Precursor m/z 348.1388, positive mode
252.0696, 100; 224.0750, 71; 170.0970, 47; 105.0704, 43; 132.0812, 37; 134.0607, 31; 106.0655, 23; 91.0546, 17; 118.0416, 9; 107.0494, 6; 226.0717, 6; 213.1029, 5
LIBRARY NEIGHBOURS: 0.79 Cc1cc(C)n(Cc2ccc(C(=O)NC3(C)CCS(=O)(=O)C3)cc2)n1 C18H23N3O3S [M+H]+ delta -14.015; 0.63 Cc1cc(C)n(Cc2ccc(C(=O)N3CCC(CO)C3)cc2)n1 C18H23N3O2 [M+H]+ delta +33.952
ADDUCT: [M+H]+
FORMULA: C17H21N3O3S
FRAGMENTS: 252.0696 C12H14NO3S+, 224.0750 C11H14NO2S+, 170.0970 C12H12N+, 134.0607 C8H8NO+, 132.0812 C9H10N+
DIAGNOSTIC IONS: 91.0546 = benzyl/tropylium
SMILES: Cc1cc(C)n(Cc2ccc(C(=O)NC3CCS(=O)(=O)C3)cc2)n1
NAME: 4-[(3,5-dimethyl-1H-pyrazol-1-yl)methyl]-N-(1,1-dioxo-1lambda6-thiolan-3-yl)benzamide
INSTRUMENT: Bruker timsTOF Pro 2
COLLISION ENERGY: 40 eV
CCS: 188.3
